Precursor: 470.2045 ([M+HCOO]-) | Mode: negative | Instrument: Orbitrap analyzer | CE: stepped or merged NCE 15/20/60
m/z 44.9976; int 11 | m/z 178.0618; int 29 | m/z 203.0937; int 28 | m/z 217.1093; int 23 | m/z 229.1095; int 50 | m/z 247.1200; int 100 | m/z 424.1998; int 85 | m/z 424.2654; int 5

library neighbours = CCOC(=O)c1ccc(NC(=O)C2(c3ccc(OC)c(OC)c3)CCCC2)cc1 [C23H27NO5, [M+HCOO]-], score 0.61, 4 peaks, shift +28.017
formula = C22H27N5O4
precursor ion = C23H28N5O6-
fragments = 424.1998 C22H26N5O4-; 247.1200 C12H15N4O2-; 229.1095 C12H13N4O-
rdbe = 12
smiles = CCOc1ccc(NC(=O)Cn2c(N3CCOCC3)nc3cc(C)n(C)c3c2=O)cc1
name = 2-[5,6-DIMETHYL-2-(MORPHOLIN-4-YL)-4-OXO-3H,4H,5H-PYRROLO[3,2-D]PYRIMIDIN-3-YL]-N-(4-ETHOXYPHENYL)ACETAMIDE
